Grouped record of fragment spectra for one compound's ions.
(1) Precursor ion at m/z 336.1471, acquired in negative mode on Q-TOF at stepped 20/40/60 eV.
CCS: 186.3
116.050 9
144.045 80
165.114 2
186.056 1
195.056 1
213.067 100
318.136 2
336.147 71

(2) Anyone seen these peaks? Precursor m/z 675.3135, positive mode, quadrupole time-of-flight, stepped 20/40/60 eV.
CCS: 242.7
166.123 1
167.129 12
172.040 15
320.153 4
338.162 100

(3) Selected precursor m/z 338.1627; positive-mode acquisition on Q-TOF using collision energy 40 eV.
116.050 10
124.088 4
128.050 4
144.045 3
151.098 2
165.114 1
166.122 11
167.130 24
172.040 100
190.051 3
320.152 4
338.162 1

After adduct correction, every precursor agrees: 337.1544 from 336.1471 as [M-H]-, 337.1531 from 675.3135 as [2M+H]+, 337.1554 from 338.1627 as [M+H]+.
Identify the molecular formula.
C18H19N5O2
For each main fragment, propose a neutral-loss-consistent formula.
from the [M+H]+ precursor, 172.040 C10H6NO2+; 167.130 C8H15N4+; 128.050 C9H6N+; 124.088 C6H10N3+; 116.050 C8H6N+
Enter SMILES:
CC(C)c1nnc2n1CCN(C(=O)c1cc3ccccc3[nH]c1=O)C2
Title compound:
3-[3-(propan-2-yl)-5H,6H,7H,8H-[1,2,4]triazolo[4,3-a]pyrazine-7-carbonyl]-1,2-dihydroquinolin-2-one
